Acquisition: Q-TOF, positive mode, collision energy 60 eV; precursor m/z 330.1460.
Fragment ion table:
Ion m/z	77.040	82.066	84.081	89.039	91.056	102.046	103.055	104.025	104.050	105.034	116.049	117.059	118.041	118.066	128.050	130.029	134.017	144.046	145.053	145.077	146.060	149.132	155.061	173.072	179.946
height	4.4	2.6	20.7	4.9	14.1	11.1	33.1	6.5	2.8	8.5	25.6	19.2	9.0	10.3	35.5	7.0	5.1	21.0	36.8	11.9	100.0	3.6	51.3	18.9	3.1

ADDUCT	[M+H]+
NEUTRAL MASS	329.1376
FORMULA	C17H19N3O4
FRAGMENTS	155.061 C10H7N2+; 144.046 C9H6NO+; 84.081 C5H10N+
DIAGNOSTIC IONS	77.040 = phenyl
SMILES	c12ccccc1c(=O)n(C)nc2CC(=O)N1CCC(C)(C(=O)O)C1
